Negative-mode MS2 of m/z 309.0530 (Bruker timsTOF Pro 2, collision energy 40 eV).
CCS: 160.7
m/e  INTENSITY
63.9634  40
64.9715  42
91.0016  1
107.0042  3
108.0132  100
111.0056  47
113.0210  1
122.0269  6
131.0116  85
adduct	[M-H]-
formula	C11H13F3N2O3S
fragments	131.0116 C6H2F3-, 111.0056 C6HF2-, 108.0132 C2H6NO2S-, 64.9715 HO2S-, 63.9634 O2S-
smiles	CCNS(=O)(=O)CCNC(=O)c1ccc(F)c(F)c1F
